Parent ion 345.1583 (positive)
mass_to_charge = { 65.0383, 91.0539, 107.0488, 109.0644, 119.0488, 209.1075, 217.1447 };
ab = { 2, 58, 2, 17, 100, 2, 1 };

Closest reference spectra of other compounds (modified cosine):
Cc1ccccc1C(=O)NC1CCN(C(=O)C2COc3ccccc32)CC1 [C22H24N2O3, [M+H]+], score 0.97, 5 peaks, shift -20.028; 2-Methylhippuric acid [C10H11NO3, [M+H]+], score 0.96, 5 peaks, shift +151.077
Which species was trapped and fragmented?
[M+H]+
Neutral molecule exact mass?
344.1525
Formulas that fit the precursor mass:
C16H31Cl2FS (+0.8 ppm), C15H25N2O5P (+2.7 ppm), C22H20N2O2 (-4.2 ppm); 30 CHNOPSFCl formulas within 5 ppm
Anyone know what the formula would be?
C22H20N2O2
Assign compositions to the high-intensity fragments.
119.0488 C8H7O+, 91.0539 C7H7+
What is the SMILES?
Cc1ccccc1C(=O)Nc1ccccc1NC(=O)c1ccccc1C
MS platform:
Orbitrap ID-X
Energy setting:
60% (normalized)
